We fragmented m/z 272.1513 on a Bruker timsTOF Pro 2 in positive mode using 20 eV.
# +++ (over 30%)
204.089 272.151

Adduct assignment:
[M+H]+
What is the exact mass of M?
271.1433
Formula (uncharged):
C14H17N5O
Annotate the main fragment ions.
204.089 C9H10N5O+
Structure, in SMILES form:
Cc1c(NC(=O)c2ccnnc2)cnn1C1CCCC1
